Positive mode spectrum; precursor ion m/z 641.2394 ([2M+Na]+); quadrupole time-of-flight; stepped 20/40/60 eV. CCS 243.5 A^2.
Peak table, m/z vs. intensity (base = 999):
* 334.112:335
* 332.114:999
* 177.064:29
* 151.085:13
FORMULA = C15H20ClN3O2
RDBE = 7
SMILES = C(CNC(=O)NC(C)c1ccc(Cl)cc1)N1CCCC1=O
